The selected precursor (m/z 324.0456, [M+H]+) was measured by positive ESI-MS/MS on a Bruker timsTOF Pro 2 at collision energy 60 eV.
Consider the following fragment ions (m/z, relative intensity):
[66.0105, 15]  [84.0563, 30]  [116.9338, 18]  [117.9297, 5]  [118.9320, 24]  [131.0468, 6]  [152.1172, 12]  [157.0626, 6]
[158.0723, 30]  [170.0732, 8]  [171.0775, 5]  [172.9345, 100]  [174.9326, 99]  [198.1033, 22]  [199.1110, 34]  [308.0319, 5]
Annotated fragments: 172.9345 C4H2BrN2O+; 158.0723 C9H8N3+; 84.0563 C3H6N3+. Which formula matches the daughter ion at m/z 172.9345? C4H2BrN2O+. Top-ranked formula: C12H14BrN5O. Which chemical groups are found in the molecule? amide; pyrazole; aryl bromide. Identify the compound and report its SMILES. O=C(Nc1cc(C2CCCC2)[nH]n1)c1[nH]ncc1Br.
